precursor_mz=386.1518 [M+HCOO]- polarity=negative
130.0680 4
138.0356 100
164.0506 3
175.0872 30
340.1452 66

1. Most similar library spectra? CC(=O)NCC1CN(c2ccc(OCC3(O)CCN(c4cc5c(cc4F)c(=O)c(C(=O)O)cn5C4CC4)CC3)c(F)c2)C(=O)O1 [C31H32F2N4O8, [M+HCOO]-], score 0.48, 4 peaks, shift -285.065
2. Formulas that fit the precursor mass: C19H20FN3O2 (-1.0 ppm), C10H22F2N7O2P (-1.4 ppm), C11H22ClF2N7O (-1.9 ppm), C14H23N5O3S (+4.2 ppm), C13H22F3N3O4 (-7.7 ppm); 44 CHNOPSFCl formulas within 10 ppm
3. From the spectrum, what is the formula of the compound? C19H20FN3O2
4. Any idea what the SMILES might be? c1cc(C(=O)NCCNC(=O)c2ccc(F)cc2)c(C)nc1C1CC1
5. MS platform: Bruker timsTOF Pro 2
6. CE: 40 eV
7. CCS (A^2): 265.6
